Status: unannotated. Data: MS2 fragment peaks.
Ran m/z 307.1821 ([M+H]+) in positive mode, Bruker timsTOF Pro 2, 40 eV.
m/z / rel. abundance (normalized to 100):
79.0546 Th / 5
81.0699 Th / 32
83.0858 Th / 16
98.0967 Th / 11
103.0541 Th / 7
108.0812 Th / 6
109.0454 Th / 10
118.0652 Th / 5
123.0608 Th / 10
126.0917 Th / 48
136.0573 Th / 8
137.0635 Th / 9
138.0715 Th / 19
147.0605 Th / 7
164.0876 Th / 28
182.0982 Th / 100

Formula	C17H23FN2O2
Smiles	NC1CCCC(C(=O)N2CCOC(c3ccccc3F)C2)C1
